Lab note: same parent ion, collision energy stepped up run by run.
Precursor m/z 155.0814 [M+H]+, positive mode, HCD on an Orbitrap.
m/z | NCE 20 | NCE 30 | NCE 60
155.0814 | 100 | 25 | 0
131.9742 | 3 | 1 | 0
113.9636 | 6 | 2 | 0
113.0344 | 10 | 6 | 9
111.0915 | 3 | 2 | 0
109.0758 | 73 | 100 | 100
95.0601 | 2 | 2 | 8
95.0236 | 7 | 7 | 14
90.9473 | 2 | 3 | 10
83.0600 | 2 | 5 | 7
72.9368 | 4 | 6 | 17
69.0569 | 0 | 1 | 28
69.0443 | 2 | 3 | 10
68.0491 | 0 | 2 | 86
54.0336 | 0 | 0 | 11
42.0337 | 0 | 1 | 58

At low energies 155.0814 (C7H11N2O2+) dominates the spectrum; 109.0758 (C6H9N2+) does so at high energies.
Interpreted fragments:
109.0758 C6H9N2+; 95.0236 C4H3N2O+
State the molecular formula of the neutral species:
C7H10N2O2
Any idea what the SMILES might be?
Cc1n[nH]c(C)c1CC(=O)O
